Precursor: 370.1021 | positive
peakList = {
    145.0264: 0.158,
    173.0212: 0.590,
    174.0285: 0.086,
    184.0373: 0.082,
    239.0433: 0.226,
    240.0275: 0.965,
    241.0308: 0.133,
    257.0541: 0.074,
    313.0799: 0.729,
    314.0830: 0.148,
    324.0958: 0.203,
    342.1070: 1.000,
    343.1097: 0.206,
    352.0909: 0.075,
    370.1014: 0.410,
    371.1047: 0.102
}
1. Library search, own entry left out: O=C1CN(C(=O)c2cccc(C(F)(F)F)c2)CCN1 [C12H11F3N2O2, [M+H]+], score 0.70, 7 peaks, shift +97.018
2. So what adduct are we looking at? [M+H]+
3. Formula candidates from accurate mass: C13H15F4N3O5 (+0.1 ppm), C12H21F5NO2PS (-0.7 ppm), C16H14F3N3O4 (+3.2 ppm), C9H22F2N3O6PS (+3.6 ppm), C19H13F2N3O3 (+6.3 ppm); 125 CHNOPSFCl formulas within 10 ppm
4. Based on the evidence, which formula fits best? C16H14F3N3O4
5. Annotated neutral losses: CO (carbon monoxide) to 342.1070
6. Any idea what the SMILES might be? O=C1CN(C(=O)c2cc(-c3ccccc3C(F)(F)F)on2)CC(CO)N1
7. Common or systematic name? (6S)-6-(hydroxymethyl)-4-{5-[2-(trifluoromethyl)phenyl]-1,2-oxazole-3-carbonyl}piperazin-2-one
8. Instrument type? Bruker timsTOF Pro 2
9. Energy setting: stepped 20/40/60 eV
10. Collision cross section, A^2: 185.4
